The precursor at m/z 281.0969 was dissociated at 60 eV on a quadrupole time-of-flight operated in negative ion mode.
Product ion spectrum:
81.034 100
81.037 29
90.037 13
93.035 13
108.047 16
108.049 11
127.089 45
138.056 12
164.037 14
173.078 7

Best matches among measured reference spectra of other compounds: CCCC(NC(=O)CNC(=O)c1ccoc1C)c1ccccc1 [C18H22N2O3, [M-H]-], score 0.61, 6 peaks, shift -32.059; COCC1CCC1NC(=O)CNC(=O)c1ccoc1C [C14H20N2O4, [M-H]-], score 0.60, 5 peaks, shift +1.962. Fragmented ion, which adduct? [M-H]-. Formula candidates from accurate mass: C13H18N2O3S (+1.3 ppm), C11H23O4PS (-4.6 ppm), C18H15FO2 (-5.1 ppm), C10H17ClF2N4O (-6.1 ppm), C10H20Cl2N4O (+9.8 ppm); 32 CHNOPSFCl formulas within 10 ppm. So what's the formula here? C13H18N2O3S. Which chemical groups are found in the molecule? amide; thioether; furan. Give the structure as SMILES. Cc1occc1C(=O)NCC(=O)NC1CCSCC1.
